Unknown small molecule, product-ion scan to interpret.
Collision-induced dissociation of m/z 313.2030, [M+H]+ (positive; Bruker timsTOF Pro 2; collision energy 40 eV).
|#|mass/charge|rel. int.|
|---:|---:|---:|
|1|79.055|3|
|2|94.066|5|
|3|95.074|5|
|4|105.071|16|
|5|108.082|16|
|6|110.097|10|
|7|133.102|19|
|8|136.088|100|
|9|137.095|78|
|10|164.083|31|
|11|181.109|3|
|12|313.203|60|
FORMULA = C18H24N4O
SMILES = CCc1ccc(CCNC(=O)C2CCCc3nnn(C)c32)cc1
